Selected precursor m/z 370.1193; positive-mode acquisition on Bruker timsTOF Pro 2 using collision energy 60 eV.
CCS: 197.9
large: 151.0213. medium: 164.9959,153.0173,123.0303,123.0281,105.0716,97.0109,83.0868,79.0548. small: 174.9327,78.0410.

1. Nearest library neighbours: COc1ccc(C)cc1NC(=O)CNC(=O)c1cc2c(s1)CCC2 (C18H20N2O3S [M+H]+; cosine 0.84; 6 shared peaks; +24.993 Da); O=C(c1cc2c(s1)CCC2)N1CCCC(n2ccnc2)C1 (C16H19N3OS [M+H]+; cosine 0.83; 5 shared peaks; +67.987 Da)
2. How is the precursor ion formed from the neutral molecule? [M+Na]+
3. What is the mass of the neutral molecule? 347.1304
4. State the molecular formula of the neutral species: C17H21N3O3S
5. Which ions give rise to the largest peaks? 164.9959 C9H2NaO2+, 151.0213 C8H7OS+, 123.0303 C6H5NO2+, 123.0281 C7H7S+, 79.0548 C6H7+
6. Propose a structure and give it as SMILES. CSc1ccc(C(=O)N2CCOCC2c2noc(C(C)C)n2)cc1
